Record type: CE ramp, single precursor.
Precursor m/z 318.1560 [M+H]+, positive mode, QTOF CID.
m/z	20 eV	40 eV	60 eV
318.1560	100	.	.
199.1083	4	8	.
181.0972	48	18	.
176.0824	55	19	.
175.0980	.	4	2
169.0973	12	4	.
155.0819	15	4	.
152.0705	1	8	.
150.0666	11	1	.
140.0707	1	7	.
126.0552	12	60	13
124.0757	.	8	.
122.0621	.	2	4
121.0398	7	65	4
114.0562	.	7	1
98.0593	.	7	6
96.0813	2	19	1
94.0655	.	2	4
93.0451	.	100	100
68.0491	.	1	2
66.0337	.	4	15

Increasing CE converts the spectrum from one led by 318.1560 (C15H20N5O3+) to one led by 93.0451 (C5H5N2+).
FRAGMENTS	181.0972 C9H13N2O2+, 176.0824 C9H10N3O+, 169.0973 C8H13N2O2+, 155.0819 C7H11N2O2+, 150.0666 C7H8N3O+, 126.0552 C6H8NO2+, 121.0398 C6H5N2O+, 96.0813 C6H10N+
FORMULA	C15H19N5O3
SMILES	CNC(=O)C1CC(=O)N(C2CN(C(=O)c3cnc(C)cn3)C2)C1
